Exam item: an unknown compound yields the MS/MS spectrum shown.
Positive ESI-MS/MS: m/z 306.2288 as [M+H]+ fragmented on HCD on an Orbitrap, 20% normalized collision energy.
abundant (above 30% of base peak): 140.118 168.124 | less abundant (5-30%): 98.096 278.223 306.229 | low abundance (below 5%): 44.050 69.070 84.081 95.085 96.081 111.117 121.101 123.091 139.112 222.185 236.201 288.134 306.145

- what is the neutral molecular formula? C16H27N5O
- Structural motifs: amide; piperidine
- Annotation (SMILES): CC1CCCCC1CC(=O)N1CCCC(Cc2nn[nH]n2)C1
